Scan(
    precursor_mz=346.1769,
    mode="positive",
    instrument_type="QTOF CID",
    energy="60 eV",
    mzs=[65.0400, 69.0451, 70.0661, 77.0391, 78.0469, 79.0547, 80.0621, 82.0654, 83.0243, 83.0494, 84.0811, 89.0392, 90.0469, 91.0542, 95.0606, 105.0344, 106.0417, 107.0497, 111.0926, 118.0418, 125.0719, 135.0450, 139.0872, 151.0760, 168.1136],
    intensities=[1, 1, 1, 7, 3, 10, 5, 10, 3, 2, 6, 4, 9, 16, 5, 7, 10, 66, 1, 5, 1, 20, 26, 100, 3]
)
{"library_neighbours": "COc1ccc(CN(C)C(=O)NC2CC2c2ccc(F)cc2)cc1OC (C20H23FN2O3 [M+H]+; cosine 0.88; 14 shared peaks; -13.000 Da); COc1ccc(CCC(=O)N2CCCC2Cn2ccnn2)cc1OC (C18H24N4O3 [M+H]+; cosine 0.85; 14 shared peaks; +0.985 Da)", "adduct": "[M+H]+", "formula": "C18H23N3O4", "fragments": "151.0760 C9H11O2+; 139.0872 C7H11N2O+; 135.0450 C8H7O2+; 107.0497 C7H7O+; 106.0417 C5H4N3+; 91.0542 C7H7+; 82.0654 C5H8N+; 79.0547 C6H7+", "smiles": "C(C(=O)N1CCCC(c2nc(C)no2)C1)c1ccc(OC)c(OC)c1", "name": "2-(3,4-dimethoxyphenyl)-1-[3-(3-methyl-1,2,4-oxadiazol-5-yl)piperidin-1-yl]ethan-1-one"}
